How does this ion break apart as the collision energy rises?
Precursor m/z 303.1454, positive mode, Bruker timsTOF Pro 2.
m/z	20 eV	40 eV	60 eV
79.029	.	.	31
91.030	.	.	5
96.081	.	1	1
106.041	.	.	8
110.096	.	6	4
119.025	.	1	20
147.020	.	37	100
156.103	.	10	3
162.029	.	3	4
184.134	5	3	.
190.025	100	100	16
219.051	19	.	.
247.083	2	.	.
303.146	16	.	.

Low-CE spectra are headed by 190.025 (C8H4N3O3+); high-CE spectra are headed by 147.020 (C7H3N2O2+).
1. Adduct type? [M+H]+
2. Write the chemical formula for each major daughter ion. 219.051 C9H7N4O3+, 190.025 C8H4N3O3+, 147.020 C7H3N2O2+
3. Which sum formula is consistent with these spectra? C15H18N4O3
4. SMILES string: O=C(c1cnc2[nH]c(=O)[nH]c(=O)c2c1)N1CC(C)(C)C1(C)C
